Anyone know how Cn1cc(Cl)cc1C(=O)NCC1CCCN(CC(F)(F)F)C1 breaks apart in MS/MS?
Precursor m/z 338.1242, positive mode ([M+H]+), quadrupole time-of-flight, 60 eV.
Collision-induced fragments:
1) 78.0343	23
2) 87.0002	31
3) 114.0109	42
4) 126.0529	4
5) 142.0057	100
CCS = 171.6
